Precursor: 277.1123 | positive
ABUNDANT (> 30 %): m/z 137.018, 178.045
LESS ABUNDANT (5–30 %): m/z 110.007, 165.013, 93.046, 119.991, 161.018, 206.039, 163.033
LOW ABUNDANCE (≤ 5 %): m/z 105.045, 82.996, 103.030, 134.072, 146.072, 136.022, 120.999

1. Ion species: [M+H]+
2. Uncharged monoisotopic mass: 276.1045
3. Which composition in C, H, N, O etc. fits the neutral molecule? C13H16N4OS
4. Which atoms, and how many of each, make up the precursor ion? C13H17N4OS+
5. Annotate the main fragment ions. 206.039 C9H8N3OS+, 178.045 C8H8N3S+, 163.033 C8H7N2S+, 161.018 C8H5N2S+
6. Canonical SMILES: C(=O)(c1sc2nc(C)nc(N)c2c1C)N1CCC1C
7. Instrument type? Bruker timsTOF Pro 2
8. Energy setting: 60 eV
9. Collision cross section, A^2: 165.8
